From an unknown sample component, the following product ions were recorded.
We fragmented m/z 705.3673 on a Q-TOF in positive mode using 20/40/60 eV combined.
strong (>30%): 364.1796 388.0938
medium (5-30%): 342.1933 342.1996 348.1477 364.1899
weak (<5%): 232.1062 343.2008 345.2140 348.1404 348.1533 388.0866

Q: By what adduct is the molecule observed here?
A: [2M+Na]+
Q: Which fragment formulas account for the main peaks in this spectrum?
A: 364.1796 C20H24FN3NaO+, 348.1477 C19H20FN3NaO+
Q: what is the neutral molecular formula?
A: C20H24FN3O
Q: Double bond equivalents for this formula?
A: 10
Q: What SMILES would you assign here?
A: Cc1nn(C)c(C)c1C1CCCN1C(=O)C1CC1c1ccc(F)cc1
